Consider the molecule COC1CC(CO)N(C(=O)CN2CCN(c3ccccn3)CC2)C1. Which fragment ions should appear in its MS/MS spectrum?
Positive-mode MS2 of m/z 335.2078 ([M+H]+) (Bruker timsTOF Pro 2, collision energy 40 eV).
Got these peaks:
78.035:4 82.066:8 95.061:8 114.092:3 119.061:6 121.077:100 144.103:3 145.077:5 147.093:88 161.096:3 176.119:50
Collision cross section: 183.8
